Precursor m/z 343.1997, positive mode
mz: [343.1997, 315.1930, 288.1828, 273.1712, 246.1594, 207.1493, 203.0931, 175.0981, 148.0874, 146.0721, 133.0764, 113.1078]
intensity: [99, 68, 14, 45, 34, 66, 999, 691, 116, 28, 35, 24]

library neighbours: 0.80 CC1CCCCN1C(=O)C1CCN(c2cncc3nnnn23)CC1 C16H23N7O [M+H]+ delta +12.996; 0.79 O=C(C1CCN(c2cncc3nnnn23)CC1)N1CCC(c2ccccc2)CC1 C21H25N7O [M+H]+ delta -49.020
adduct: [M+H]+
candidate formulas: C16H22N8O (+2.2 ppm), C14H27N6O2P (-2.6 ppm), C16H30N4S2 (+3.6 ppm); 35 CHNOPSFCl formulas within 10 ppm
formula: C16H22N8O
fragments: 207.1493 C12H19N2O+, 133.0764 C8H9N2+
smiles: C(#N)C(C)CN(CC)C(=O)C1CCN(c2cncc3nnnn23)CC1
name: N-(2-cyano-2-methylethyl)-N-ethyl-1-{[1,2,3,4]tetrazolo[1,5-a]pyrazin-5-yl}piperidine-4-carboxamide
instrument: Bruker timsTOF Pro 2
collision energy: 20 eV
ccs: 176.7
